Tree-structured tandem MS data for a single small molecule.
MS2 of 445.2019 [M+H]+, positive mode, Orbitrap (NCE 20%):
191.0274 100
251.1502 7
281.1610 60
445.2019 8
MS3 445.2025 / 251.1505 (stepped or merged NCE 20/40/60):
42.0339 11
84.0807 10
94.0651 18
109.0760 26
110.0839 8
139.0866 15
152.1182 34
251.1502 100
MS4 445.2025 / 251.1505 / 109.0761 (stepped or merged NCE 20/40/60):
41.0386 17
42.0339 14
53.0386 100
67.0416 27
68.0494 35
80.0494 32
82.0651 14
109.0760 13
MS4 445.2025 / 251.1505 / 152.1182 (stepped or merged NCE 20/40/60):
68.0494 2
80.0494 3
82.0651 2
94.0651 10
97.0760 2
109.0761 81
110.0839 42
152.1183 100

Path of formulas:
C21H29N6O3S+, minus C9H10N2OS gives C12H19N4O2+, minus C4H5NO2 gives C8H14N3+
{"formula": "C21H28N6O3S", "smiles": "c1(C(=O)N2CCC(c3nn(CCOC)c(=O)n3CC)CC2)sc(-n2cccc2)nc1C"}
